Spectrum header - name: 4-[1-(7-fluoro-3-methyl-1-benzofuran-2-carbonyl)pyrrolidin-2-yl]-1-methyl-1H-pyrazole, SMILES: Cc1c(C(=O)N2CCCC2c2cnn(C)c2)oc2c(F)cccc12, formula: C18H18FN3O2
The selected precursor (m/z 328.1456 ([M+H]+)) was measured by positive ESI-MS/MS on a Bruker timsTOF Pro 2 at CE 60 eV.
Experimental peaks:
TALL [> 30 %]:
101.039 [C8H5+] 121.045 [C8H6F+] 177.035 [C10H6FO2+]
MEDIUM [5–30 %]:
75.023 95.061 [C5H7N2+] 133.045 [C9H6F+] 149.040 [C9H6FO+]
SHORT [≤ 5 %]:
77.039 [C6H5+] 93.058 [C6H7N+] 94.065 [C6H8N+] 119.061 [C7H7N2+] 129.045
